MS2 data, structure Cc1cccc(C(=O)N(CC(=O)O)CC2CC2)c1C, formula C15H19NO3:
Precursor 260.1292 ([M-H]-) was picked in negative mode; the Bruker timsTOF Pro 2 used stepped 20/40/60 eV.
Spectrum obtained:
peaks <- data.frame(productMz = c(105.0704, 161.0841, 162.0918, 172.0762, 200.1083, 214.1236, 216.1395, 260.1298),
  int = c(32, 18, 27, 28, 28, 25, 49, 100))
